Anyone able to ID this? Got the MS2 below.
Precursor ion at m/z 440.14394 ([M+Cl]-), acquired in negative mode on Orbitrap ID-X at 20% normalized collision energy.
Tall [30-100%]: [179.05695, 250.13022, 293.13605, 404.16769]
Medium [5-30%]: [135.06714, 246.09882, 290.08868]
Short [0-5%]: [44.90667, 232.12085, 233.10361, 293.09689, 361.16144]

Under [M+Cl]-, neutral M equals 440.14394 - 34.9694 = 405.1745 Da.
The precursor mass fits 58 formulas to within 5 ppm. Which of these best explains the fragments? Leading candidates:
C18H24FN7OS -0.4 ppm, 99%
C16H26F2N5O3P +1.0 ppm, 99%
C17H23N7O5 -3.8 ppm, 99%
Fragment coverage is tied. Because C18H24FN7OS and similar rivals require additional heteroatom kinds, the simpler C17H23N7O5 is chosen (-3.8 ppm; RDBE 10).
Going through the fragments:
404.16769 C17H22N7O5-, loss of hydrogen chloride (ClH)
293.13605 C12H17N6O3-, loss of C5H6ClNO2
290.08868 C12H12N5O4-, loss of C5H11ClN2O
250.13022 C11H16N5O2-, loss of C6H7ClN2O3
179.05695 C7H7N4O2-, loss of C10H16ClN3O3
Classification: Organic acids and derivatives > Carboxylic acids and derivatives > Amino acids, peptides, and analogues
The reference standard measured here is Taltirelin, C17H23N7O5, CN1C(=O)CC(C(=O)NC(Cc2cnc[nH]2)C(=O)N2CCCC2C(N)=O)NC1=O.
